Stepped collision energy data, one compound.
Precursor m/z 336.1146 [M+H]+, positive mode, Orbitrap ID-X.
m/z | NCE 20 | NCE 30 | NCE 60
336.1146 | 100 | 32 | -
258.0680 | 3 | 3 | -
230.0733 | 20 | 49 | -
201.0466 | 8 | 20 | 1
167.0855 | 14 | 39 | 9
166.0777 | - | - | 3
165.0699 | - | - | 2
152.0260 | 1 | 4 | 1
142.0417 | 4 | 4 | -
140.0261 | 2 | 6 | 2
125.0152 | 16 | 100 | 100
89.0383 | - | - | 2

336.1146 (C21H19ClNO+) dominates at low energy and 125.0152 (C7H6Cl+) at high energy.
FORMULA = C21H18ClNO
SMILES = O=C(NCc1ccccc1Cl)C(c1ccccc1)c1ccccc1
